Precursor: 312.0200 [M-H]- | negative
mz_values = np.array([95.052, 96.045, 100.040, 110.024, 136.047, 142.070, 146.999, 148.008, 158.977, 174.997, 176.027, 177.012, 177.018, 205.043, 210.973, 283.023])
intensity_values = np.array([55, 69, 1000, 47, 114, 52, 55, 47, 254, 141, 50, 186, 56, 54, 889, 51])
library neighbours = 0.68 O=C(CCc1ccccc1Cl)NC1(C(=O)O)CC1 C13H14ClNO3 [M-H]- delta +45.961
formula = C14H13Cl2NO3
precursor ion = C14H12Cl2NO3-
fragments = 210.973 C10H5Cl2O-; 158.977 C7H5Cl2-; 100.040 C4H6NO2-
smiles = O=C(NC1(C(=O)O)CC1)C1CC1c1ccc(Cl)cc1Cl
name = 1-[2-(2,4-dichlorophenyl)cyclopropaneamido]cyclopropane-1-carboxylic acid
instrument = Bruker timsTOF Pro 2
collision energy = 40 eV
ccs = 172.7
